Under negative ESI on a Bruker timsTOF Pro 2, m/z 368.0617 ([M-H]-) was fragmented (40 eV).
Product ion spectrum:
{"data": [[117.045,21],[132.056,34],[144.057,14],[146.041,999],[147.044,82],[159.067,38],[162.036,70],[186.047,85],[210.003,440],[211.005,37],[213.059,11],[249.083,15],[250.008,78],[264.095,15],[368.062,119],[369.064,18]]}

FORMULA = C17H12FN5O2S
SMILES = O=S(=O)(Nc1ncn(-c2ccccc2)n1)c1cnc2ccc(F)cc2c1
